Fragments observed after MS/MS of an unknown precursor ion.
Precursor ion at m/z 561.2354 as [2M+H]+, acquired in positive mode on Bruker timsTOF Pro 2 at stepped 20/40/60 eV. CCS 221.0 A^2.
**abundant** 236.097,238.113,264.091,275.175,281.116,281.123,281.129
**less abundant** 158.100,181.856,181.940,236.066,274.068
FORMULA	C13H14F2N4O
SMILES	N#Cc1cc(F)c(N2CCCN(C(N)=O)CC2)c(F)c1
